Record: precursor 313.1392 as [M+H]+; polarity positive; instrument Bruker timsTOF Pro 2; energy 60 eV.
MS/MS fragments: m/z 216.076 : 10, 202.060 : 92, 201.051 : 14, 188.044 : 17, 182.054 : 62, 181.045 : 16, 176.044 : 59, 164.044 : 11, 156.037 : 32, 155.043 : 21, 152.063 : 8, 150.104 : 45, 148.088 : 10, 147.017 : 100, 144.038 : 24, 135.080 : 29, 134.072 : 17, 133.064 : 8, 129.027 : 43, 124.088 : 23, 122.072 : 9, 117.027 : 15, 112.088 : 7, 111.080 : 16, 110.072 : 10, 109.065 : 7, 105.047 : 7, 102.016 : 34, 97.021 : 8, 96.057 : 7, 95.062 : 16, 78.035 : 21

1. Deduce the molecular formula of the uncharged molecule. C13H15F3N6
2. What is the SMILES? CCc1nnc2n1CC(Nc1nccc(C(F)(F)F)n1)CC2
